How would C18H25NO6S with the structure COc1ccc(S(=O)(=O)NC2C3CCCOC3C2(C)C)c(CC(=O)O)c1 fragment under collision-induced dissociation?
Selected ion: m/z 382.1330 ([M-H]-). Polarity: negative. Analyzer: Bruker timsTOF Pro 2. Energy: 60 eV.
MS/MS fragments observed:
121.065   1000 C8H9O-
185.028   610 C8H9O3S-
106.043   534 C7H6O-
122.037   347 C7H6O2-
185.012   92
170.004   89 C7H6O3S-
200.044   80
CCS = 186.5
